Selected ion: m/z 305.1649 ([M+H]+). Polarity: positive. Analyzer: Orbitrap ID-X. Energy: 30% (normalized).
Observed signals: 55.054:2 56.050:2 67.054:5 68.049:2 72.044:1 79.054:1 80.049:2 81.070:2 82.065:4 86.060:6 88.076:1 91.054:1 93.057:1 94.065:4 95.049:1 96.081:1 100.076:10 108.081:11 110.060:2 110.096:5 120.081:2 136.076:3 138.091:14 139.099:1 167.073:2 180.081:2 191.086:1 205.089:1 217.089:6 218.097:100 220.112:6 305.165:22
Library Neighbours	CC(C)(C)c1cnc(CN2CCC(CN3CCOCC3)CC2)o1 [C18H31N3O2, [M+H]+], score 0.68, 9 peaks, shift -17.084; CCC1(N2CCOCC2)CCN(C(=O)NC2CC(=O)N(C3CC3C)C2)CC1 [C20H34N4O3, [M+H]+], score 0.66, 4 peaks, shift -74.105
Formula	C20H20N2O
Fragments	220.112 C16H14N+; 218.097 C16H12N+; 138.091 C8H12NO+; 108.081 C7H10N+; 100.076 C5H10NO+
Smiles	c1cccc2c3ccccc3n(CC#CCN3CCOCC3)c12
